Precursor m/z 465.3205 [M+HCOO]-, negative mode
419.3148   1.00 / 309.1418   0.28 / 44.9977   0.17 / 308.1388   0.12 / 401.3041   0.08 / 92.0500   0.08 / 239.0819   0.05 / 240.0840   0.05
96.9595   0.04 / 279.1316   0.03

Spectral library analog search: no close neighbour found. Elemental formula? C26H44O4. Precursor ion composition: C27H45O6-. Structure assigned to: Obeticholic acid. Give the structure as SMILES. CCC1C(O)C2C3CCC(C(C)CCC(=O)O)C3(C)CCC2C2(C)CCC(O)CC12. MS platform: Orbitrap ID-X. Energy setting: NCE 60.
